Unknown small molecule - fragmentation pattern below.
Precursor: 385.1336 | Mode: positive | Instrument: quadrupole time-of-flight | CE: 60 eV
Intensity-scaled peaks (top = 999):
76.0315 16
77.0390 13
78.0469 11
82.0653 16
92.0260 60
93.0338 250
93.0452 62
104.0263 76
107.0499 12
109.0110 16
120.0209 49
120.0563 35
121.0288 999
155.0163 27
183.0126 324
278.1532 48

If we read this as [M+H]+, the neutral should be 385.1336 - 1.0073 = 384.1263 Da.
Formula: C19H20N4O3S, +1.9 ppm, RDBE 12 (one of 134 candidates at 10 ppm).
Main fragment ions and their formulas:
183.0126 C8H7O3S+, loss of C11H14N4
120.0563 C6H6N3+, loss of C13H15NO3S
93.0338 C6H5O+, loss of C13H16N4O2S
Hit: 1-(4-methanesulfonylbenzoyl)-4-{[1,2,4]triazolo[4,3-a]pyridin-3-yl}piperidine, C19H20N4O3S, c1(S(C)(=O)=O)ccc(C(=O)N2CCC(c3nnc4ccccn34)CC2)cc1
